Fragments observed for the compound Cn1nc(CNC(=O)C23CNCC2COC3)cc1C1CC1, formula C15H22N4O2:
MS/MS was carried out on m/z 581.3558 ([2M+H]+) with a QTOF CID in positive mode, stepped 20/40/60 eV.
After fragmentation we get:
   m/z (Th) rel_int [%]         ion
-----------------------------------
   273.1718          14  C15H21N4O+
   291.1822         100 C15H23N4O2+
